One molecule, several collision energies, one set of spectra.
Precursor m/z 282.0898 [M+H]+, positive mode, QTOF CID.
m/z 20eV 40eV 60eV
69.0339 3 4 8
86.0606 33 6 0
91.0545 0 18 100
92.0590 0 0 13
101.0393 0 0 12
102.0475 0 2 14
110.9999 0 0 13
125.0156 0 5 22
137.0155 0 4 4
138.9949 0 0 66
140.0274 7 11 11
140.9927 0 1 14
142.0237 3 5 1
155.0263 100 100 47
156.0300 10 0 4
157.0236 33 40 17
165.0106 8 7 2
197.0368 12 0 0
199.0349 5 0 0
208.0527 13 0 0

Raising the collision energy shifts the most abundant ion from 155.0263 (C8H8ClO+) to 91.0545 (C7H7+).
Fragmentation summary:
208.0527 C11H11ClNO+, 197.0368 C10H10ClO2+, 155.0263 C8H8ClO+, 140.0274 C7H7ClN+, 125.0156 C7H6Cl+, 110.9999 C6H4Cl+, 102.0475 C8H6+, 101.0393 C8H5+
Which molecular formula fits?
C14H16ClNO3
Connectivity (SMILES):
COC(=O)CC(NC(=O)C1CC1)c1ccc(Cl)cc1
